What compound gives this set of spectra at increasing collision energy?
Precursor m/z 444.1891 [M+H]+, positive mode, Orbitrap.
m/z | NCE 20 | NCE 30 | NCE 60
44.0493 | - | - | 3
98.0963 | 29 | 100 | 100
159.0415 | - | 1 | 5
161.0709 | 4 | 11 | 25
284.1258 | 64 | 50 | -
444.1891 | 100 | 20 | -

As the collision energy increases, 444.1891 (C24H25F3N3O2+) gives way to 98.0963 (C6H12N+) as the dominant ion.
Fragments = 284.1258 C15H17F3NO+, 161.0709 C9H9N2O+, 98.0963 C6H12N+
Formula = C24H24F3N3O2
Smiles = Cc1nc2ccccc2c(=O)n1CC1CCN(C(=O)Cc2cccc(C(F)(F)F)c2)CC1
